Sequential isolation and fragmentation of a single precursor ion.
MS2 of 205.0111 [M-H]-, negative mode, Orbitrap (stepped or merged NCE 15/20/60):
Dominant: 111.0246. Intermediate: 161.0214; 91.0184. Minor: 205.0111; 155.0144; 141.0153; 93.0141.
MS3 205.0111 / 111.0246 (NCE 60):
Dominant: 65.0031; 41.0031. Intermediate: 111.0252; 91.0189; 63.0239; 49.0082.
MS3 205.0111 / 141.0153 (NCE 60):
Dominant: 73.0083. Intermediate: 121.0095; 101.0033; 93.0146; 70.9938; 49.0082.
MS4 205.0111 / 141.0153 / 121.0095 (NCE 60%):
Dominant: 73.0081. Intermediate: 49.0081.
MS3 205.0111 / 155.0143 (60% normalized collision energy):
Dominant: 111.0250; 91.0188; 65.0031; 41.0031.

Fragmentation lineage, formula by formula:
C8H4F3O3-, minus C2F2O2 gives C6H4FO-
C8H4F3O3-, minus CHFO2 gives C7H3F2O-, minus FH gives C7H2FO-
C8H4F3O3-, minus CF2 gives C7H4FO3-
Question: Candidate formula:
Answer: C8H5F3O3
Question: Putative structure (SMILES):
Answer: O=C(O)c1ccc(F)cc1OC(F)F
Question: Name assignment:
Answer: 2-(difluoromethoxy)-4-fluorobenzoic acid
